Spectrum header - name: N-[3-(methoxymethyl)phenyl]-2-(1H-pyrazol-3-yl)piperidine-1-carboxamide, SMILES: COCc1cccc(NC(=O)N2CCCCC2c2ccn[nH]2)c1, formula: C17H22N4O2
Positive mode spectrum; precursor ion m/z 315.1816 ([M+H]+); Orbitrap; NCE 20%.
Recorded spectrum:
(135.0914 : 9)
(152.1179 : 100)
(178.0974 : 17)
